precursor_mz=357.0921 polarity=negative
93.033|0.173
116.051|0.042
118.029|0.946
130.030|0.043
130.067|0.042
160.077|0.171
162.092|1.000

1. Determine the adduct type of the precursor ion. [M-H]-
2. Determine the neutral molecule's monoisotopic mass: 358.0987
3. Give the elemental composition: C18H18N2O4S
4. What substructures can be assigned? alcohol; aniline nitrogen; sulfonamide; benzene ring
5. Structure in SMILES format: c12ccccc1N(S(=O)(=O)Cc1noc3ccccc13)CC(CO)C2
6. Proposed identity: {1-[(1,2-benzoxazol-3-yl)methanesulfonyl]-1,2,3,4-tetrahydroquinolin-3-yl}methanol
7. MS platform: Bruker timsTOF Pro 2
8. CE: 40 eV
9. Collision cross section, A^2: 195.3
